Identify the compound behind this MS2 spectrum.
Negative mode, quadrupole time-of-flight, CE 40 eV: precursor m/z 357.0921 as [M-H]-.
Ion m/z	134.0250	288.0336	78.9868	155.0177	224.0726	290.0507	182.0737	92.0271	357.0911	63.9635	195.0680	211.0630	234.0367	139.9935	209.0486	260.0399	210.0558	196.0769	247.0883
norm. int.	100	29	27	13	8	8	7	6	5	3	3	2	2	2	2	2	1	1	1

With [M-H]- as the ion type, we get M = 357.0921 + 1.0073 = 358.0994.
Taking C18H18N2O4S from the 118 candidates at 10 ppm (+1.8 ppm error, RDBE 11).
With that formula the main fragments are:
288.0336 C14H10NO4S-, loss of C4H7N
224.0726 C14H10NO2-, loss of C4H7NO2S
155.0177 C7H7O2S-, loss of C11H10N2O2
134.0250 C7H4NO2-, loss of C11H13NO2S
78.9868 CH3O2S-, loss of C17H14N2O2
Fragment-to-structure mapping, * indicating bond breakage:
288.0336 *Oc1cccc(NC(=O)c2cccc(S(C)(=O)=O)c2)c1
224.0726 *COc1cccc(NC(=O)c2cccc(*)c2)c1
155.0177 *c1cccc(S(C)(=O)=O)c1
134.0250 *Oc1cccc(NC(*)=O)c1
This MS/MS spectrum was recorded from CS(=O)(=O)c1cccc(C(=O)Nc2cccc(OCCCC#N)c2)c1, which has the formula C18H18N2O4S.
